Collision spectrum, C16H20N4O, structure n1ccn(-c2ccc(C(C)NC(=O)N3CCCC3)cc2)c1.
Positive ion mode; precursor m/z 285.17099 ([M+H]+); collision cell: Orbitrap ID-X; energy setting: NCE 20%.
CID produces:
MZ  RelativeIntensity
69.06992  8
83.04917  7
105.03349  10
189.11366  32
214.09768  76
285.17130  100
